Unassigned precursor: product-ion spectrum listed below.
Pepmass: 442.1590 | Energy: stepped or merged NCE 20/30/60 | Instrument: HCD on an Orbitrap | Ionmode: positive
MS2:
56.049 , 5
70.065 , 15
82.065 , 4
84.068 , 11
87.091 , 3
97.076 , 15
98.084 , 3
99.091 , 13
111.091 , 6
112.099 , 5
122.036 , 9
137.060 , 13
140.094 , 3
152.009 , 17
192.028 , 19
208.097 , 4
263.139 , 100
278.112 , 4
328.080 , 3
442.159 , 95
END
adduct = [M+H]+
formula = C23H24FN3O3S
smiles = COc1ccccc1OCC(=O)N1CCN(Cc2nc(-c3ccc(F)cc3)cs2)CC1
